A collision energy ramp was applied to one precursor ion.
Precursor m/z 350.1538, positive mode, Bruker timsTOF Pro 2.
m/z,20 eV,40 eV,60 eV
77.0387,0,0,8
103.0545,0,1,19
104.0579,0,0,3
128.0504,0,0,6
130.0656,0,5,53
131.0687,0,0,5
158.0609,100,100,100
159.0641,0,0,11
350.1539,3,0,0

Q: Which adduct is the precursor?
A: [M+H]+
Q: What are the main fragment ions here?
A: 158.0609 C10H8NO+, 130.0656 C9H8N+
Q: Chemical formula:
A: C17H23N3O3S
Q: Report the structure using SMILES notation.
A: Cn1cc(C(=O)N2CCCCC2CNS(C)(=O)=O)c2ccccc21
